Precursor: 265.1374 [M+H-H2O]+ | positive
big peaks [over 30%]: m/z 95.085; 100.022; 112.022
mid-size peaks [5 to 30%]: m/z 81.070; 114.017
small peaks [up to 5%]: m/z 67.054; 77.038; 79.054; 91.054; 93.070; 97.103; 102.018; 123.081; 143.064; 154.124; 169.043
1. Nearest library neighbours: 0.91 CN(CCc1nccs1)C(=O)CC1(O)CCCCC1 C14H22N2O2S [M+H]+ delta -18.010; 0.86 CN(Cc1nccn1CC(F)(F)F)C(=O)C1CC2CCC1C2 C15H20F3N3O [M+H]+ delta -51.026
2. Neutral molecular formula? C14H22N2O2S
3. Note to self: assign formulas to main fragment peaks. 112.022 C5H6NS+; 100.022 C4H6NS+; 95.085 C7H11+; 81.070 C6H9+; 67.054 C5H7+
4. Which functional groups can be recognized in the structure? amide; alcohol; thiazole
5. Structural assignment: C1(CC(=O)N(C)CCc2nccs2)CCCCC1O
6. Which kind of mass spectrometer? Bruker timsTOF Pro 2
7. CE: 40 eV
8. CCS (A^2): 156.5
